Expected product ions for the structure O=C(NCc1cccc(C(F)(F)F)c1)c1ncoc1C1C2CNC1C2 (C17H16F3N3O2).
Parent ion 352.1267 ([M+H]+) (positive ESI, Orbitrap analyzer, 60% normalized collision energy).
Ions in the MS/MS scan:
68.0493; 100
159.0417; 89
152.0818; 15
153.0510; 11
133.0449; 11
109.0448; 10
79.0540; 9
